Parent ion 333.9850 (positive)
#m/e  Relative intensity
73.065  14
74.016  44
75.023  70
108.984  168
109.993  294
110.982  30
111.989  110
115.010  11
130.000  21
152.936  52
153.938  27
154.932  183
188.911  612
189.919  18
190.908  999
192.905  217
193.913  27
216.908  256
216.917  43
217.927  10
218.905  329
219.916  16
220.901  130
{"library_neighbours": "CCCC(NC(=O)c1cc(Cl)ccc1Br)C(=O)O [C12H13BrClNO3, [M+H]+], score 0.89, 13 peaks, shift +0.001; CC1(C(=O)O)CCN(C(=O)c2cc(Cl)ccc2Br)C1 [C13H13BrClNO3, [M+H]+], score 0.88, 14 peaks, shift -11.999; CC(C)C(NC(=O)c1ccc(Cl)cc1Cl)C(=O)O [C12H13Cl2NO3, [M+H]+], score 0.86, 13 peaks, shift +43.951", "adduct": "[M+H]+", "formula": "C12H13BrClNO3", "smiles": "COC(=O)C(C)(C)NC(=O)c1cc(Br)ccc1Cl", "instrument": "Bruker timsTOF Pro 2", "collision_energy": "60 eV", "ccs": "161.2"}
